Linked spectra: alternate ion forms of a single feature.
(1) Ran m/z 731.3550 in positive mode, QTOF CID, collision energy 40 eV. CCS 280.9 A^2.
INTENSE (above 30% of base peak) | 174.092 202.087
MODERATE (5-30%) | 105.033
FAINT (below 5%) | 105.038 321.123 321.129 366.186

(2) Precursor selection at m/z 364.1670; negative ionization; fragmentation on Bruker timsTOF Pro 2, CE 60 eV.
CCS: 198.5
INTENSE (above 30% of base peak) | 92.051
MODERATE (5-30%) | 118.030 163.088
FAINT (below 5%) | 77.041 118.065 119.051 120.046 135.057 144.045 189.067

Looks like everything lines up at 365.1739 from 731.3550 as [2M+H]+; 365.1743 from 364.1670 as [M-H]- neutral.
- MolecularFormula: C21H23N3O3
- Which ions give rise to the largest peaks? from the [M-H]- precursor, 163.088 C9H11N2O-; 144.045 C9H6NO-; 118.030 C7H4NO-; 92.051 C6H6N-; 77.041 C6H5-
- Which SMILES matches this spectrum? CCNC(=O)c1ccc(NC(=O)C2CCCN2C(=O)c2ccccc2)cc1
